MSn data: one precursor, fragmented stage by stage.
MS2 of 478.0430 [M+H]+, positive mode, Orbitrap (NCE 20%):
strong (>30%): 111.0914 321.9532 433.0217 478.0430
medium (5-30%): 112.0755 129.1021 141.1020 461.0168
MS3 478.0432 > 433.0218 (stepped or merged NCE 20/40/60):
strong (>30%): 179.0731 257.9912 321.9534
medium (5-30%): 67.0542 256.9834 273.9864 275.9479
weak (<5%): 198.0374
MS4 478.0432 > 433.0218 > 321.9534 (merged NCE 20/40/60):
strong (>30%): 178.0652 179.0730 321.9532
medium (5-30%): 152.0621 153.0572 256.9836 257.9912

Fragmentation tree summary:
C20H21BrN3O4S+ -(CH3NO)-> C19H18BrN2O3S+ -(C6H9NO)-> C13H9BrNO2S+
formula	C20H20BrN3O4S
class	Benzothiazines
name	1-[(9-BROMO-5,5-DIOXIDO-6H-DIBENZO[C,E][1,2]THIAZIN-6-YL)ACETYL]-4-PIPERIDINECARBOXAMIDE
smiles	NC(=O)C1CCN(C(=O)CN2c3ccc(Br)cc3-c3ccccc3S2(=O)=O)CC1
